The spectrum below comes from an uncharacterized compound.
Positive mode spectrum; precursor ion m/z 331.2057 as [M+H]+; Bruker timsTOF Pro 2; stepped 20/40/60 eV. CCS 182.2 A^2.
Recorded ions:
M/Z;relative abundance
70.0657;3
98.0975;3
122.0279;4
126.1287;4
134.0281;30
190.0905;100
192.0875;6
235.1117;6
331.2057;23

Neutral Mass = 330.1977
Precursor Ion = C16H31N2O3S+
Fragments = 235.1117 C9H19N2O3S+; 190.0905 C8H16NO2S+; 134.0281 C4H8NO2S+; 126.1287 C8H16N+; 122.0279 C3H8NO2S+
Formula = C16H30N2O3S
Rdbe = 3
Groups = amide, sulfonamide
Smiles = CCCCC(C(=O)NC1CCCC(C)C1)N1CCCS1(=O)=O
